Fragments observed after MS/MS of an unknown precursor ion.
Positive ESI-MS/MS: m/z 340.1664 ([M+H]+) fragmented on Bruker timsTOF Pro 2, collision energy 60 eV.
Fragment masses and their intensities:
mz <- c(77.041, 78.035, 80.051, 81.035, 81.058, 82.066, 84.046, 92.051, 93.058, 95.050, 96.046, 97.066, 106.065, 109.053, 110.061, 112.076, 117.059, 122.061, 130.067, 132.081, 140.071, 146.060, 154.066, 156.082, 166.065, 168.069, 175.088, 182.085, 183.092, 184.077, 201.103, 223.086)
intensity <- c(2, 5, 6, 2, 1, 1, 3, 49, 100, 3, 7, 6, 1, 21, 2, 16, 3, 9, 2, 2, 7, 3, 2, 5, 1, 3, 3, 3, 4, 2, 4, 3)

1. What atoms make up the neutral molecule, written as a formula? C19H21N3O3
2. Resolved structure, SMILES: O=C(CCC1CCC(=O)N1)Nc1cccc(OCc2ccccn2)c1
